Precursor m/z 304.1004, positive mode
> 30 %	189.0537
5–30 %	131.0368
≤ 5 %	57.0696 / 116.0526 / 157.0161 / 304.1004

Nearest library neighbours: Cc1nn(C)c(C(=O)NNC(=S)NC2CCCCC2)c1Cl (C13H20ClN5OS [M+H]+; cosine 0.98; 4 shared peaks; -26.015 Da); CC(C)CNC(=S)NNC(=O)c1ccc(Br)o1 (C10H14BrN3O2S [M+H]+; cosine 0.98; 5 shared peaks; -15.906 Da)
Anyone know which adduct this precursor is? [M+H]+
Candidate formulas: C16H17NO3S (+0.7 ppm), C11H20F3NOS2 (-2.4 ppm), C16H15ClFN3 (-2.4 ppm), C11H18ClN5OS (+3.5 ppm), C17H10FN5 (+3.6 ppm); 23 CHNOPSFCl formulas within 5 ppm
What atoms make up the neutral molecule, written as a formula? C11H18ClN5OS
Annotate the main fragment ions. 189.0537 C6H10ClN4O+; 131.0368 C5H8ClN2+; 116.0526 C5H10NS+
What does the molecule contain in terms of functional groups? amide, pyrazole, aryl chloride
Canonical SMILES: CCCCNC(=S)NNC(=O)c1c(Cl)c(C)nn1C
MS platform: Orbitrap ID-X
Energy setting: NCE 15
